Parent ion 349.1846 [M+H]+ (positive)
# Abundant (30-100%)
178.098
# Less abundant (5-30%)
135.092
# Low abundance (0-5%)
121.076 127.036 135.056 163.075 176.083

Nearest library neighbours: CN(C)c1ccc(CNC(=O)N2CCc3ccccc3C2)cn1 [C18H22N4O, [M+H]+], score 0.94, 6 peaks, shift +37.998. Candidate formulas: C16H27F2N2O2P (-1.4 ppm), C18H22F2N4O (+3.3 ppm), C11H25N8O3P (-4.0 ppm), C17H26F2O5 (+7.2 ppm); 41 CHNOPSFCl formulas within 10 ppm. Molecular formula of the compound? C18H22F2N4O. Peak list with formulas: 178.098 C9H12N3O+; 163.075 C8H9N3O+; 121.076 C7H9N2+. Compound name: 3-[(2,6-difluorophenyl)methyl]-1-{[6-(dimethylamino)pyridin-3-yl]methyl}-3-ethylurea. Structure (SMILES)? CCN(Cc1c(F)cccc1F)C(=O)NCc1ccc(N(C)C)nc1. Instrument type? Bruker timsTOF Pro 2. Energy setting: 40 eV. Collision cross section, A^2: 183.5.
